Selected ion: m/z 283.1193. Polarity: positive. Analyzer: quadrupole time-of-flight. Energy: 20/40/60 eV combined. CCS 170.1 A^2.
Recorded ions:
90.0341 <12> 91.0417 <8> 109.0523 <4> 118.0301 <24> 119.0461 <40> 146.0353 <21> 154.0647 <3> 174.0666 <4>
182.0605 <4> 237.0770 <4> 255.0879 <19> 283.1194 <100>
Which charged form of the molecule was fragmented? [M+H]+. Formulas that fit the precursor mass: C15H14N4O2 (+1.2 ppm), C11H19FO7 (+1.9 ppm), C12H18ClF3N2 (+3.4 ppm), C11H22O6S (-6.0 ppm), C8H19N4O5P (+9.6 ppm); 27 CHNOPSFCl formulas within 10 ppm. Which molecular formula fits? C15H14N4O2. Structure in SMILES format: CCn1nnc2cc(C(=O)Nc3ccccc3O)ccc21.
